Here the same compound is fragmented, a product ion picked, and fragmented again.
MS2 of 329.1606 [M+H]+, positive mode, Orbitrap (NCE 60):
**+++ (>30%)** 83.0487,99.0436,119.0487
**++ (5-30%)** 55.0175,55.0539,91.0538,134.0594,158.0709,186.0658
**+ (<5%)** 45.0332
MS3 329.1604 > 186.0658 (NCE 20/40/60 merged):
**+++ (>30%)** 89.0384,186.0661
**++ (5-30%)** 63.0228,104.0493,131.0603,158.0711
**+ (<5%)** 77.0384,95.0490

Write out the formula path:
C17H21N4O3+ -(C7H13NO2)-> C10H8N3O+
1. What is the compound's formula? C17H20N4O3
2. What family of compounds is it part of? Organoheterocyclic compounds > Piperidines
3. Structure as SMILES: C1COC2(CCN(C(=O)c3cccc(Cn4cncn4)c3)CC2)O1
4. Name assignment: 8-{3-[(1H-1,2,4-TRIAZOL-1-YL)METHYL]BENZOYL}-1,4-DIOXA-8-AZASPIRO[4.5]DECANE
